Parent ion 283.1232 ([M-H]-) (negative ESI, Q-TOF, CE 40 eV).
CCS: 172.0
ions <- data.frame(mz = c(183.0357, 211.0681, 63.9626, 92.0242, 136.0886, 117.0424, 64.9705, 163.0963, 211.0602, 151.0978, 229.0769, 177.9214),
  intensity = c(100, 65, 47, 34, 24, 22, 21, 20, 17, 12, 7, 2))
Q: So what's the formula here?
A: C12H20N4O2S
Q: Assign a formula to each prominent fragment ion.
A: 163.0963 C8H11N4-; 151.0978 C7H11N4-; 92.0242 C4H2N3-; 64.9705 HO2S-; 63.9626 O2S-
Q: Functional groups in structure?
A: sulfonamide
Q: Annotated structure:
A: C=CCCS(=O)(=O)NCc1nnc(C2CCC2)n1C
